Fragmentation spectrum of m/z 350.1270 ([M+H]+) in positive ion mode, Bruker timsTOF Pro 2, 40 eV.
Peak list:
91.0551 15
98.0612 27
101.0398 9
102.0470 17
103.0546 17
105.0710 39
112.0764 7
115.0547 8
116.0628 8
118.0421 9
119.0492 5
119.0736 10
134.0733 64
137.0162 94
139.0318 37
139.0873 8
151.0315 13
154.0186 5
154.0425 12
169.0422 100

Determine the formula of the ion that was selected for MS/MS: C17H21ClN3O3+. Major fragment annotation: 169.0422 C9H10ClO+, 139.0318 C8H8Cl+, 137.0162 C8H6Cl+, 105.0710 C8H9+, 103.0546 C8H7+. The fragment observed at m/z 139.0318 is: C8H8Cl+. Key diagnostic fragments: 91.0551 = benzyl/tropylium. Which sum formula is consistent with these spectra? C17H20ClN3O3. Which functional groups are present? methoxy; urea; benzene ring; aryl chloride. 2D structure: COCC(NC(=O)Nc1c(C)noc1C1CC1)c1ccc(Cl)cc1.
